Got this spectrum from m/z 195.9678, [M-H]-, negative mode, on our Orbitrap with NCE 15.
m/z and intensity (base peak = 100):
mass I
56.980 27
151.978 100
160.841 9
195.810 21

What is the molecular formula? C5H2F3NO2S. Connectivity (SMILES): O=C(O)c1cc(C(F)(F)F)ns1.
